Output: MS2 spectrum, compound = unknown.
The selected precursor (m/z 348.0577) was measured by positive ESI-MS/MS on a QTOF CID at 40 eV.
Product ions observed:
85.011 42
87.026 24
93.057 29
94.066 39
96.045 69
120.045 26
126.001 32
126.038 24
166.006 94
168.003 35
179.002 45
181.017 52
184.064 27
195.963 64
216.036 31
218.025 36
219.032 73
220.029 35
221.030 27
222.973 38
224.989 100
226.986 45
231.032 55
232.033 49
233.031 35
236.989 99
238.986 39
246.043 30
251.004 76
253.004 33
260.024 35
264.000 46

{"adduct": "[M+H]+", "precursor_ion": "C16H15ClN3O2S+", "fragments": "251.004 C11H8ClN2OS+, 236.989 C10H6ClN2OS+, 224.989 C9H6ClN2OS+", "formula": "C16H14ClN3O2S", "rdbe": "11", "groups": "thioether; benzene ring; pyrimidine; aryl chloride", "smiles": "C=CCn1c(SCc2cc(C)on2)nc2cc(Cl)ccc2c1=O", "name": "7-chloro-2-{[(5-methyl-1,2-oxazol-3-yl)methyl]sulfanyl}-3-(prop-2-en-1-yl)-3,4-dihydroquinazolin-4-one"}
